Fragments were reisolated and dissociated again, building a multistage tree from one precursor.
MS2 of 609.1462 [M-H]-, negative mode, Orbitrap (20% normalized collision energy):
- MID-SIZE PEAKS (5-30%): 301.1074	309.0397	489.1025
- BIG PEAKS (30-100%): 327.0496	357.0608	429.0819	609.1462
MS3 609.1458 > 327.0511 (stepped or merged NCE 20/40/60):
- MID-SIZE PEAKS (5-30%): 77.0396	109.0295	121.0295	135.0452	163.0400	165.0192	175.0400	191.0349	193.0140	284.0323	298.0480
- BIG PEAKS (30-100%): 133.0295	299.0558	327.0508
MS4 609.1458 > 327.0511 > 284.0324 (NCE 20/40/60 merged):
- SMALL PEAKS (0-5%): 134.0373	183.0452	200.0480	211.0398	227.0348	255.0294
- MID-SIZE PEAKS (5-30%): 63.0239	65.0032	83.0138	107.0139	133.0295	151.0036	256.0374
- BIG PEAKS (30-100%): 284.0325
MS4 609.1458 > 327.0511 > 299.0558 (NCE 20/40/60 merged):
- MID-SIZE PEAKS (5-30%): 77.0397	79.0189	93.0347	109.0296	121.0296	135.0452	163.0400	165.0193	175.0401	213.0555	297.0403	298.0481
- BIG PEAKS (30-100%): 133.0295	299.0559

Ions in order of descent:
C27H29O16- -(C10H18O9)-> C17H11O7- -(C2H3O)-> C15H8O6-
C27H29O16- -(C10H18O9)-> C17H11O7- -(CO)-> C16H11O6-
formula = C27H30O16
np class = Shikimates and Phenylpropanoids; Flavonoids; Flavones
smiles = O=c1cc(-c2ccc(O)c(O)c2)oc2c(C3OC(CO)C(O)C(O)C3OC3OC(CO)C(O)C(O)C3O)c(O)cc(O)c12
name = 2''-O-beta-L-galactopyranosylorientin
